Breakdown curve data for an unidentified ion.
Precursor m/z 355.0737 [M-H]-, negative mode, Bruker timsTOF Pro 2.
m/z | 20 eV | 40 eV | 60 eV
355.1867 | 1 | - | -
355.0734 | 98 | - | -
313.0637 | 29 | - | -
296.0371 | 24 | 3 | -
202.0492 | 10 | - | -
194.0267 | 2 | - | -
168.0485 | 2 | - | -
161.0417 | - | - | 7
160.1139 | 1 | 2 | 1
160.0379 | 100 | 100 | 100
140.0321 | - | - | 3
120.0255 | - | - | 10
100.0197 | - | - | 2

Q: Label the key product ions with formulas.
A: 313.0637 C14H12F3N2OS-; 296.0371 C14H9F3NOS-; 160.0379 C7H5F3N-
Q: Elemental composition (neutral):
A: C16H15F3N2O2S
Q: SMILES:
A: CC(=O)NC(CC(=O)Nc1cccc(C(F)(F)F)c1)c1cccs1
Q: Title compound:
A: 3-acetamido-3-(thiophen-2-yl)-N-[3-(trifluoromethyl)phenyl]propanamide
